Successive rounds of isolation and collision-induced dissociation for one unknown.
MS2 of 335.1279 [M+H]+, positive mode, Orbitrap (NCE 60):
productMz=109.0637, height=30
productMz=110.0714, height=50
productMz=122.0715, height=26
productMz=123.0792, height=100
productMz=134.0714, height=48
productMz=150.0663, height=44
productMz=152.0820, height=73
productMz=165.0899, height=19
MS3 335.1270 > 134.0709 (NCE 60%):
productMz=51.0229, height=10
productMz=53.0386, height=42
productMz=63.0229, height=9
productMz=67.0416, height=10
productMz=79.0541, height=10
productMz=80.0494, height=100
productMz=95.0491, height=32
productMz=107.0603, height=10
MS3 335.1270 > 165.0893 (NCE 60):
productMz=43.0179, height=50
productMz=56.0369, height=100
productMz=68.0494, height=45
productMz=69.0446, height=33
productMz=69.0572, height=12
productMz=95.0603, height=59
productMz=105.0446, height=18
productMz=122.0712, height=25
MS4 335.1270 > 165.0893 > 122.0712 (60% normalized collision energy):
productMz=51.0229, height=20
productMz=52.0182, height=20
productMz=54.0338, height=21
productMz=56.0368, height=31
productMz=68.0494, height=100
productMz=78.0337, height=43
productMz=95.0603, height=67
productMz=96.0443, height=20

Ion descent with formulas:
C16H20ClN4O2+ -(C9H12ClNO2)-> C7H8N3+
Formula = C16H19ClN4O2
Smiles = Cc1cc(Cl)ccc1OCC(=O)Nc1cn[nH]c1C1CCNC1
